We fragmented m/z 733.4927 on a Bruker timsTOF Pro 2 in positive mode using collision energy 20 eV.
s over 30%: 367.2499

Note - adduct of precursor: [2M+H]+. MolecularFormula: C22H30N4O. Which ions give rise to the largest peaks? 367.2499 C22H31N4O+.
